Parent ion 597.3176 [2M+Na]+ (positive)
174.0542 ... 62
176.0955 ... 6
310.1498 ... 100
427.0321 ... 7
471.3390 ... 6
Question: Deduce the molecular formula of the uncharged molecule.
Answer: C16H21N3O2
Question: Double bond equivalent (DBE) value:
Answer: 8
Question: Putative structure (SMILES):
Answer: Cc1cccc(NC(=O)C2CCCN2C(=O)CC2CC2)n1
Question: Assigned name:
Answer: (2S)-1-(2-cyclopropylacetyl)-N-(6-methylpyridin-2-yl)pyrrolidine-2-carboxamide
Question: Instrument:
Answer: Bruker timsTOF Pro 2
Question: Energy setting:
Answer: 60 eV
Question: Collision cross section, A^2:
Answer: 236.4
